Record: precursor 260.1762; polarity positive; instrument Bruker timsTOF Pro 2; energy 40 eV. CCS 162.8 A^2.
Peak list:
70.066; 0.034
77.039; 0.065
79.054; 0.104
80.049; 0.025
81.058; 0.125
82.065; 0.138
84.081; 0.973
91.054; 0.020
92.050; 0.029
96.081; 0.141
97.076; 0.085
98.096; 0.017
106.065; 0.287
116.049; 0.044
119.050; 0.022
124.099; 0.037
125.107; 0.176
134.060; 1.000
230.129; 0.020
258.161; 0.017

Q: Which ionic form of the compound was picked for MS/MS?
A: [M+H]+
Q: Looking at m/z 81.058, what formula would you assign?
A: C5H7N+
Q: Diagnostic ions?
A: 77.039 = phenyl
Q: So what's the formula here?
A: C15H21N3O
Q: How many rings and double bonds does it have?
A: 7
Q: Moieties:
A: amide, tertiary amine, benzene ring, piperazine, pyrrolidine
Q: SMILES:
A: NC(=O)c1cccc(CN2CCN3CCCC3C2)c1
